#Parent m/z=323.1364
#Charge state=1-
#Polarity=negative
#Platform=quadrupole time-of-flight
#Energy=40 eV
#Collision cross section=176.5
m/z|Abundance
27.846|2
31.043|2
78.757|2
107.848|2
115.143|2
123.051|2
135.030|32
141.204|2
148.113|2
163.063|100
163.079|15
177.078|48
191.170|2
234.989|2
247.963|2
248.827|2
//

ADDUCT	[M+HCOO]-
NEUTRAL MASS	278.1379
PRECURSOR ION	C14H19N4O5-
FRAGMENTS	177.078 C8H9N4O-; 163.063 C7H7N4O-
FORMULA	C13H18N4O3
RDBE	7
GROUPS	alcohol; pyrazole; pyrimidine
SMILES	C1CCC1(O)C(O)Cn1cnc2c(cnn2CC)c1=O
